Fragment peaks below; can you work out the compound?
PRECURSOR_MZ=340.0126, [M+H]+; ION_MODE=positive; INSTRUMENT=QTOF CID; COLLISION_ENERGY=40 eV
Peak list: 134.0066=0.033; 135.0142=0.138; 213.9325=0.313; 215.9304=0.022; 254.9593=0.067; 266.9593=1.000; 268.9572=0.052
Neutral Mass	339.0041
Precursor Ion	C13H15BrN3OS+
Fragments	266.9593 C10H8BrN2S+; 254.9593 C9H8BrN2S+
Formula	C13H14BrN3OS
Rdbe	8
Groups	amide; pyridine; thiazole; aryl bromide
Name	N-{2-[4-(5-bromopyridin-2-yl)-1,3-thiazol-2-yl]ethyl}-N-methylacetamide
Smiles	CC(=O)N(C)CCc1nc(-c2ccc(Br)cn2)cs1
